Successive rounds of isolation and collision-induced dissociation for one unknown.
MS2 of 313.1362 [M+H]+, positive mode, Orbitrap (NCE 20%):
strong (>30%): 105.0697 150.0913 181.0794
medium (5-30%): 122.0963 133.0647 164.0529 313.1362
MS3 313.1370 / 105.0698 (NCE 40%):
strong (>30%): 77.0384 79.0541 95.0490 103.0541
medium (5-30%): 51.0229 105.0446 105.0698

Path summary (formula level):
C18H21N2OS+, minus C10H12N2OS gives C8H9+
formula: C18H20N2OS
smiles: Cc1cccc(NC(S)=NC(=O)CCc2ccccc2)c1C
